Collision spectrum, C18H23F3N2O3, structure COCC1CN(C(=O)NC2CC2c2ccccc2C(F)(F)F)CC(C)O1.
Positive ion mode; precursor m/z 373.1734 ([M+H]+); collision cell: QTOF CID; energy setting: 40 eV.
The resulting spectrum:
{"masses": [84.045,84.081,112.076,114.092,128.071,130.087,140.072,146.118],
 "heights": [0.114,0.126,0.232,0.203,1.000,0.190,0.108,0.238]}
Ion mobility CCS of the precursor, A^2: 182.1
